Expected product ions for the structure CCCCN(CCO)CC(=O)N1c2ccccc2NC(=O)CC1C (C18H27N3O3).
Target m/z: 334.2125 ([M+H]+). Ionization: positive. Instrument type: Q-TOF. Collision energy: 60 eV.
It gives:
HIGH | 88.076 [C4H10NO+]
MID | 130.123 [C7H16NO+] 74.060 [C3H8NO+]
LOW | 135.092 [C8H11N2+] 119.061 [C7H7N2+] 147.092 [C9H11N2+]
CCS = 180.1
